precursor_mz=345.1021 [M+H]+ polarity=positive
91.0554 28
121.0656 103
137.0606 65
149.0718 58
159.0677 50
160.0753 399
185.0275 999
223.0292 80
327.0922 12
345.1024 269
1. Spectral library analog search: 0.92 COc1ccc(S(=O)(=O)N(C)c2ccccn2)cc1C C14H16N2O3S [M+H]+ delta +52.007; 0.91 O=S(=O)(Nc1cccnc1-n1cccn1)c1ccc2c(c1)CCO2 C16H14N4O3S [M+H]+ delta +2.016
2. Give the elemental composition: C16H16N4O3S
3. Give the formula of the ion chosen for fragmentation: C16H17N4O3S+
4. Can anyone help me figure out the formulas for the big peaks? 185.0275 C8H9O3S+, 159.0677 C8H7N4+, 121.0656 C8H9O+
5. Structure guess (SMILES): COc1ccc(S(=O)(=O)Nc2cccnc2-n2cccn2)cc1C
6. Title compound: 4-methoxy-3-methyl-N-[2-(1H-pyrazol-1-yl)pyridin-3-yl]benzene-1-sulfonamide
7. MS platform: Bruker timsTOF Pro 2
8. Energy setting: 20 eV
9. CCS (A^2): 174.4
